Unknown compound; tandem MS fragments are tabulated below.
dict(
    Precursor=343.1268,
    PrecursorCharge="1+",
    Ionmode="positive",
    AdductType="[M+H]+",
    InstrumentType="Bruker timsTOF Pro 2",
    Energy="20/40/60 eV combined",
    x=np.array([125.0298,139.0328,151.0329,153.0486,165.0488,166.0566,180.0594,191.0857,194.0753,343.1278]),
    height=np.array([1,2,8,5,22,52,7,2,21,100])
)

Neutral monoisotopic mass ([M+H]+): 343.1268 - 1.0073 = 342.1195 Da
Elemental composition C14H22N4O2S2 (+3.2 ppm, RDBE 6), picked from 77 formulas within 10 ppm.
Top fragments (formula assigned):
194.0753 C9H12N3S+, loss of C5H11NO2S
180.0594 C8H10N3S+, loss of C6H13NO2S
166.0566 C8H10N2S+, loss of C6H13N2O2S
165.0488 C8H9N2S+, loss of C6H14N2O2S
153.0486 C7H9N2S+, loss of C7H14N2O2S
151.0329 C7H7N2S+, loss of C7H16N2O2S
Cleavage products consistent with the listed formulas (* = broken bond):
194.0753 *N(C)Cc1c(C)nc2sc(C)cn12
166.0566 *Cc1c(C)nc2sc(C)cn12
165.0488 *Cc1c(C)nc2sc(C)cn12
153.0486 *c1c(C)nc2sc(C)cn12
So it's Cc1cn2c(CN(C)S(=O)(=O)N3CCCCC3)c(C)nc2s1, which fits C14H22N4O2S2.
